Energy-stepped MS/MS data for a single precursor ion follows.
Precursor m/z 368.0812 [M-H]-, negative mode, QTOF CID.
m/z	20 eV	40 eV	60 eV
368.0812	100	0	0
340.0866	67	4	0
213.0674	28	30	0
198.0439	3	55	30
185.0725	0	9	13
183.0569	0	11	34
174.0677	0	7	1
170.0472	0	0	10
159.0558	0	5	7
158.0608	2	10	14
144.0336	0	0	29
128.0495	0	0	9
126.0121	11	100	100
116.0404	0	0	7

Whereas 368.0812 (C19H15ClN3O3-) is the most intense fragment under gentle conditions, 126.0121 (C6H5ClN-) prevails under harsh ones.
- For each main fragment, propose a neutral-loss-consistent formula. 340.0866 C18H15ClN3O2-; 213.0674 C12H9N2O2-; 185.0725 C11H9N2O-; 183.0569 C11H7N2O-; 158.0608 C10H8NO-; 126.0121 C6H5ClN-
- Predicted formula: C19H16ClN3O3
- Which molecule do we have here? N-(4-chlorophenyl)-4-methyl-1,5-dioxo-1H,2H,3H,3aH,4H,5H-pyrrolo[1,2-a]quinazoline-3a-carboxamide
- Annotation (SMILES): CN1C(=O)c2ccccc2N2C(=O)CCC12C(=O)Nc1ccc(Cl)cc1
